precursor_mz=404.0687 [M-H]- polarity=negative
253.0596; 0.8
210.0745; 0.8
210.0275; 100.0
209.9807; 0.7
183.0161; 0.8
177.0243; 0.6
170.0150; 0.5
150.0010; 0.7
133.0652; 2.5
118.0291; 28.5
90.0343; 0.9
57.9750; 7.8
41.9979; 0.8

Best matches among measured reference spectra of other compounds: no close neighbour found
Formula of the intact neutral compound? C19H14F3N3O2S
Fragment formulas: 57.9750 CNS-
Inferred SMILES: CC1(C)C(=O)N(c2ccc(C#N)c(C(F)(F)F)c2)C(=S)N1c1ccc(O)cc1
MS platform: Orbitrap ID-X
Energy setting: 60% (normalized)
